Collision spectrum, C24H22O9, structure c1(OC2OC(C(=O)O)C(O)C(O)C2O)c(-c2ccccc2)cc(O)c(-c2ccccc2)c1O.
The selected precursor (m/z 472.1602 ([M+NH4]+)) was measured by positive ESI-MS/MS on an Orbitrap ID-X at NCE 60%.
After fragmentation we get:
dominant, above 30% of base peak: 215.0859 / 243.0807 / 261.0911 | intermediate, 5-30%: 73.0284 / 85.0284 / 95.0128 / 113.0234 / 141.0185 / 155.0492 / 183.0445 / 205.1015 / 233.0965 / 242.0732 | minor, below 5%: 57.0336 / 190.0779 / 203.0859
